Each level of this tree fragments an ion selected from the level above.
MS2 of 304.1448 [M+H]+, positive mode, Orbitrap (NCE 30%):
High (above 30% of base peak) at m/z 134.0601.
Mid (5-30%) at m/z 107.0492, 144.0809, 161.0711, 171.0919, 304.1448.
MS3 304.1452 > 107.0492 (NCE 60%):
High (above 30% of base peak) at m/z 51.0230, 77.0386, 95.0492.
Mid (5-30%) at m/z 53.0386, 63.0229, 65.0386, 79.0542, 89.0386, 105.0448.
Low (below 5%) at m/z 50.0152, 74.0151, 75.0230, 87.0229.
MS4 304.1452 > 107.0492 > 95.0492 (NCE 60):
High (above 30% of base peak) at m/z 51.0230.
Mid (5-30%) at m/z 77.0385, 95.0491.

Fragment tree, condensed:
C19H18N3O+ -(C12H11N3)-> C7H7O+ -(C)-> C6H7O+
Suggest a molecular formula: C19H17N3O
Structure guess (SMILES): CN1c2ccccc2C(=O)N2CCc3c([nH]c4ccccc34)C21
Identify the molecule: Evodiamine
